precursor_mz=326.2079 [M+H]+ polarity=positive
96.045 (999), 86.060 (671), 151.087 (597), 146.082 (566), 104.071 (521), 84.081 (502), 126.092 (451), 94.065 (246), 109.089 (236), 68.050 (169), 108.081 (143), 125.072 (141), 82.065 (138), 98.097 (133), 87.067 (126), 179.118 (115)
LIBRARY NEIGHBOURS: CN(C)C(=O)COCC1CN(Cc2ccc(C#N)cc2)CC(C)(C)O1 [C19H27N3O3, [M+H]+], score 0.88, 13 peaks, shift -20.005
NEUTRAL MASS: 325.2002
CANDIDATE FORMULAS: C16H27N3O4 (+1.4 ppm), C10H28N7O3P (+4.6 ppm), C16H28ClN5 (-8.3 ppm), C13H31N3O4S (-8.9 ppm); 23 CHNOPSFCl formulas within 10 ppm
FORMULA: C16H27N3O4
FRAGMENTS: 151.087 C8H11N2O+, 146.082 C6H12NO3+, 104.071 C4H10NO2+, 96.045 C5H6NO+, 86.060 C4H8NO+
GROUPS: amide, tertiary amine, morpholine
SMILES: Cc1cc(CN2CC(COCC(=O)N(C)C)OC(C)(C)C2)on1
INSTRUMENT: Bruker timsTOF Pro 2
COLLISION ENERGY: 40 eV
CCS: 173.5
